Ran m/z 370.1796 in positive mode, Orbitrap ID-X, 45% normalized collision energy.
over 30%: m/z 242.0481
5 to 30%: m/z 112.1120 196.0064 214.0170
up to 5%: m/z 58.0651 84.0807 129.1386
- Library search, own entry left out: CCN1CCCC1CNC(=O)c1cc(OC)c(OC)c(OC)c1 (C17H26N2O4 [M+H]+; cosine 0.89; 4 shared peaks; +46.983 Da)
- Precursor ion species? [M+H]+
- Mass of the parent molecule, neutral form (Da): 369.1722
- Predicted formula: C17H27N3O4S
- Enter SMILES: CCN1CCCC1CNC(=O)c1cc(S(=O)(=O)CC)c(N)cc1OC
- Which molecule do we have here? amisulpride
